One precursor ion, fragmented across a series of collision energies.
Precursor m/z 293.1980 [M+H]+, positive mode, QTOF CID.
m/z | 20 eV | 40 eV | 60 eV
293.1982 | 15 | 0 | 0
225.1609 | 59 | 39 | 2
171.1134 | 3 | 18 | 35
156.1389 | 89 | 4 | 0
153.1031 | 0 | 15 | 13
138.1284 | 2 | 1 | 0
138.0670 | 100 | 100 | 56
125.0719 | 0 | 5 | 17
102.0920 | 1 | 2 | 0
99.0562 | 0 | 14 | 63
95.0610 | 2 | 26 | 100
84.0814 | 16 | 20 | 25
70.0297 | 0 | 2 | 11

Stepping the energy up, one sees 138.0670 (C6H8N3O+) lose its lead to 95.0610 (C5H7N2+).
Peak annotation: 225.1609 C12H21N2O2+; 171.1134 C8H15N2O2+; 156.1389 C9H18NO+; 153.1031 C8H13N2O+; 138.0670 C6H8N3O+; 125.0719 C6H9N2O+; 99.0562 C4H7N2O+; 95.0610 C5H7N2+. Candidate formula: C15H24N4O2. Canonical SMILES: O=C(NCCn1cccn1)N1CCC(OCC2CC2)CC1.
